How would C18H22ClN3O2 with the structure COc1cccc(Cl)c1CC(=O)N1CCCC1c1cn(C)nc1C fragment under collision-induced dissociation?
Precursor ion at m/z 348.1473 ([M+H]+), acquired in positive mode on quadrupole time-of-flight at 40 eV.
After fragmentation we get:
<moz>70.066 91.055 108.082 109.077 123.093 125.016 127.032 134.084 147.092 149.108 155.026 166.134</moz>
<I>1.00 0.04 0.07 0.04 0.04 0.29 0.12 0.04 0.07 0.77 0.97 0.08</I>
<ann>"C4H8N+" "C7H7+" "C7H10N+" "C6H9N2+" "C7H11N2+" "C7H6Cl+" "C7H8Cl+" "C8H10N2+" "C9H11N2+" "C9H13N2+" "C8H8ClO+" "C9H16N3+"</ann>
Ion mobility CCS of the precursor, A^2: 179.6
